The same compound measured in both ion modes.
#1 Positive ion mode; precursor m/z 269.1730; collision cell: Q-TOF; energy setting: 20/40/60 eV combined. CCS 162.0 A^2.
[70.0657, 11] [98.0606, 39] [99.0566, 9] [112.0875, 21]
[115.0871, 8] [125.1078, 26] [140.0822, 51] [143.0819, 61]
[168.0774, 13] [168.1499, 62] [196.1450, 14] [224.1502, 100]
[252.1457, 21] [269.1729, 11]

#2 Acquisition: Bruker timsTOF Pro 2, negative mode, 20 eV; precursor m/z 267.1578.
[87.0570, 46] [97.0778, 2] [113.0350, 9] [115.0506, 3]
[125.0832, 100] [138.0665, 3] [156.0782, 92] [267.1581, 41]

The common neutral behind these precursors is 268.1657 from 269.1730 as [M+H]+, 268.1651 from 267.1578 as [M-H]-.
Based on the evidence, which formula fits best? C11H20N6O2
Interpreted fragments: from the [M+H]+ precursor, 252.1457 C11H18N5O2+; 224.1502 C10H18N5O+; 143.0819 C6H11N2O2+; 98.0606 C5H8NO+; 70.0657 C4H8N+
Connectivity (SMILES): CC(NC(=O)C(C)n1nnnc1C(C)(C)C)C(N)=O
State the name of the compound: 2-(5-tert-butyl-1H-1,2,3,4-tetrazol-1-yl)-N-[(1S)-1-carbamoylethyl]propanamide
